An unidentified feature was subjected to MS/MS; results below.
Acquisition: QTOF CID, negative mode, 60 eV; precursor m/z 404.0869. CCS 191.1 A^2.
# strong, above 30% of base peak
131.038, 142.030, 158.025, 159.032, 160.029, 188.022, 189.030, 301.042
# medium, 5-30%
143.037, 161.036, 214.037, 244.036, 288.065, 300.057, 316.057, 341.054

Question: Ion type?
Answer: [M-H]-
Question: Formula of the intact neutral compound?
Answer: C19H14F3N3O4
Question: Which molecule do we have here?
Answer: N-methyl-6-nitro-2-oxo-N-{[3-(trifluoromethyl)phenyl]methyl}-1,2-dihydroquinoline-4-carboxamide
Question: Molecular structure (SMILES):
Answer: CN(Cc1cccc(C(F)(F)F)c1)C(=O)c1cc(=O)[nH]c2ccc([N+](=O)[O-])cc12
